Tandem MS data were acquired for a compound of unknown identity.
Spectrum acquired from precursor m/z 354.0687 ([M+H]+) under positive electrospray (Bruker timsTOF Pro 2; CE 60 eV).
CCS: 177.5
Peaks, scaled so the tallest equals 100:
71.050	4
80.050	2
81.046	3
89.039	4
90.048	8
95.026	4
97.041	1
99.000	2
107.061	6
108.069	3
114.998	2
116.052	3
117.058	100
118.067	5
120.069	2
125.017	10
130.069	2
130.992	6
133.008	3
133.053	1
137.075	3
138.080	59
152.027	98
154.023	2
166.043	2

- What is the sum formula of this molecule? C15H16ClN3O3S
- Give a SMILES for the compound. O=S(=O)(c1cnn(C2CCOC2)c1)N1CCc2c(Cl)cccc21
